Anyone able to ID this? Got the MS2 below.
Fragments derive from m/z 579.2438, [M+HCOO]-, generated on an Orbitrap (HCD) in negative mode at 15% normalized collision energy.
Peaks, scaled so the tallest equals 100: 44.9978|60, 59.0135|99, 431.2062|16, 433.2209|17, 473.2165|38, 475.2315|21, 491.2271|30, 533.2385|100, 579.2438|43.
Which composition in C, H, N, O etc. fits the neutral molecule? C28H38O10
Proposed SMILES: C=C1CC2C3(C)C(OC(C)=O)CC(=O)OC(C)(C)C3C(O)C(OC(C)=O)C2(C)C2C(=O)OC(C)C(=O)C12C
